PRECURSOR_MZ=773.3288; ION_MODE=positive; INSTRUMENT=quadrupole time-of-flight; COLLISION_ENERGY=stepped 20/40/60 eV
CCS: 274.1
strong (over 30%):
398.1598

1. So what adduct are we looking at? [2M+Na]+
2. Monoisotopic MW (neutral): 375.1695
3. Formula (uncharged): C21H21N5O2
